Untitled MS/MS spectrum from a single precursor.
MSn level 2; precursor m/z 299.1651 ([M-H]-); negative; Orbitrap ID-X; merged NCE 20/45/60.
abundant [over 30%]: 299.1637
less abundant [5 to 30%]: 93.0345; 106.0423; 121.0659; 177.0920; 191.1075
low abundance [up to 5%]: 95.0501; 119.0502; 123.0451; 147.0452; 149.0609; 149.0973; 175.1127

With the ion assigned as [M-H]-, the free molecule has mass 299.1651 + 1.0073 = 300.1724.
Searched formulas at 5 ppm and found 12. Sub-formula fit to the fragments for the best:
C19H24O3 -0.6 ppm, 100%
C13H25N4O2P +2.9 ppm, 100%
C12H21FN6O2 +4.6 ppm, 100%
Fragment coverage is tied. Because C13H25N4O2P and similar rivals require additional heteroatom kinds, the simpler C19H24O3 is chosen (-0.6 ppm; RDBE 8).
Peak-by-peak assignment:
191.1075 C12H15O2-, loss of C7H8O
177.0920 C11H13O2-, loss of C8H10O
149.0609 C9H9O2-, loss of C10H14O
121.0659 C8H9O-, loss of C11H14O2
106.0423 C7H6O-, loss of C12H17O2
93.0345 C6H5O-, loss of C13H18O2
Which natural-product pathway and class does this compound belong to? Shikimates and Phenylpropanoids; Diarylheptanoids
Everything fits (+)-Centrolobol, C19H24O3, SMILES Oc1ccc(CCCCC(O)CCc2ccc(O)cc2)cc1.
